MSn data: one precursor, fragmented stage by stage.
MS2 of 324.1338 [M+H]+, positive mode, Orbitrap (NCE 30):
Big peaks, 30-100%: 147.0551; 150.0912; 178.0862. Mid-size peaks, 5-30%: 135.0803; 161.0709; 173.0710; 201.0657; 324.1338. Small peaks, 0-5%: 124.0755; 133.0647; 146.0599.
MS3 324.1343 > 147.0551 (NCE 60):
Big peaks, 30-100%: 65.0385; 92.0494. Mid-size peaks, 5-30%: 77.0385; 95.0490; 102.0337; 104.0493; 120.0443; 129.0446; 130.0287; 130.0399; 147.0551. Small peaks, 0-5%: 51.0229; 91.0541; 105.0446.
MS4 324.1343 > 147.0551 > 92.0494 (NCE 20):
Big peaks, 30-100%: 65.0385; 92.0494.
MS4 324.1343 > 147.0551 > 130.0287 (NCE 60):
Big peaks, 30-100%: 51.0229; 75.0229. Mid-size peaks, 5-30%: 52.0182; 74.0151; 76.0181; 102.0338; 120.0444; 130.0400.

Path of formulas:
C18H18N3O3+ -(C10H11NO2)-> C8H7N2O+ -(C2HNO)-> C6H6N+
C18H18N3O3+ -(C10H11NO2)-> C8H7N2O+ -(H3N)-> C8H4NO+
Proposed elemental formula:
C18H17N3O3
Molecular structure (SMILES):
COc1ccccc1NC(=O)C(C)n1cnc2ccccc2c1=O
Assigned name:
N-(2-methoxyphenyl)-2-(4-oxoquinazolin-3(4H)-yl)propanamide
